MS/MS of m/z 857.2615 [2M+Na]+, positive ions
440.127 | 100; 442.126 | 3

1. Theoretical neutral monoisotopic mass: 417.1358
2. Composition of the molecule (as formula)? C20H23N3O5S
3. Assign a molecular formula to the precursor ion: C40H46N6NaO10S2+
4. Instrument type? Bruker timsTOF Pro 2
5. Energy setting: 20/40/60 eV combined
6. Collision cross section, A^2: 277.8
